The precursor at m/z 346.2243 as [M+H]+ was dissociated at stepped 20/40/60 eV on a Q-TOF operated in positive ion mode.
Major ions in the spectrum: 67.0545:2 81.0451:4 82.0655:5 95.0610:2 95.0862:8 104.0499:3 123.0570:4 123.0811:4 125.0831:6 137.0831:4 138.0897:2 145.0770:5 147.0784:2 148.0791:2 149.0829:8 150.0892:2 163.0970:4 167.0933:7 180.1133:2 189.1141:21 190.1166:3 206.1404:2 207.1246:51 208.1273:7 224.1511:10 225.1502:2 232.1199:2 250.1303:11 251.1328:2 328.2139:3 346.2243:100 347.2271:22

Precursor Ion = C18H28N5O2+
Formula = C18H27N5O2
Rdbe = 8
Groups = amide; alcohol; aniline nitrogen; pyrrolidine; pyrimidine
Smiles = N(C)c1cc(N2CC(O)CC2CNC(=O)CC2=CCCCC2)ncn1
